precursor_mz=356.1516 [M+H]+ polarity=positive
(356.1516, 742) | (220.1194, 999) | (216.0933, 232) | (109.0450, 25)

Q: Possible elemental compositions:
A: C18H18FN5O2 (-0.4 ppm), C12H24Cl2FN7 (-3.1 ppm), C15H24F3NO3S (+4.0 ppm), C13H21N7O3S (+4.7 ppm), C10H25N7O3S2 (-4.8 ppm); 29 CHNOPSFCl formulas within 5 ppm
Q: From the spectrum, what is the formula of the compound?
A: C18H18FN5O2
Q: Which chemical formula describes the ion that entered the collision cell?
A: C18H19FN5O2+
Q: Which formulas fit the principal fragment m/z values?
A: 220.1194 C10H14N5O+; 216.0933 C12H11FN3+
Q: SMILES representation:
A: Cc1cc(NC(=O)Cc2ccc(F)cc2)n(-c2nc(=O)c(C)c(C)[nH]2)n1
Q: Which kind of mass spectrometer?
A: Orbitrap ID-X
Q: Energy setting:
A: NCE 20
